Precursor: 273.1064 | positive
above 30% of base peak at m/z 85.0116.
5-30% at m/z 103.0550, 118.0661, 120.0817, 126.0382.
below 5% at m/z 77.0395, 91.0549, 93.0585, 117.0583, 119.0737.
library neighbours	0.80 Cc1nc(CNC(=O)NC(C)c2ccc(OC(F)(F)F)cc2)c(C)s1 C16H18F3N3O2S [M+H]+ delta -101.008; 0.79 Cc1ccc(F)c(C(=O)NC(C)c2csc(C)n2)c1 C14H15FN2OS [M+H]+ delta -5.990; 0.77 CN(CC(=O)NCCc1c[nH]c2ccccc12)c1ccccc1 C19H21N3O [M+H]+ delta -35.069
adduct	[M+H]+
formula	C15H16N2OS
precursor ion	C15H17N2OS+
rdbe	9
groups	amide, benzene ring, thiazole
name	1-(2,3-dihydro-1H-indol-1-yl)-2-(2,5-dimethyl-1,3-thiazol-4-yl)ethan-1-one
smiles	C1CN(C(=O)Cc2nc(C)sc2C)c2ccccc21
instrument	Bruker timsTOF Pro 2
collision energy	60 eV
ccs	164.0
